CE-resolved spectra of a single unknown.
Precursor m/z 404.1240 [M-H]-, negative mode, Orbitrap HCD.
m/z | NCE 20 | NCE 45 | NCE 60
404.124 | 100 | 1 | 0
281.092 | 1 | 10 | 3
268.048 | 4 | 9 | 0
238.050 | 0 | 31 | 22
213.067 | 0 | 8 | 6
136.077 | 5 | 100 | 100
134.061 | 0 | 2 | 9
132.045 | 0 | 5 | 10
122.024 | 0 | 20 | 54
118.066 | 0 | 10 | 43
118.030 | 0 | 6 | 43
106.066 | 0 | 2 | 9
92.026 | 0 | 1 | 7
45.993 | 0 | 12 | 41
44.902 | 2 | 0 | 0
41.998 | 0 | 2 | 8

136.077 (C8H10NO-) becomes the base peak at high energy, while 404.124 (C22H18N3O5-) holds that role at low energy.
{"fragments": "238.050 C14H8NO3-, 136.077 C8H10NO-, 122.024 C6H4NO2-, 118.066 C8H8N-, 118.030 C7H4NO-, 45.993 NO2-", "formula": "C22H19N3O5", "class": "Anilides", "smiles": "O=C(Nc1ccccc1C(=O)Nc1ccc(CCO)cc1)c1ccc([N+](=O)[O-])cc1"}
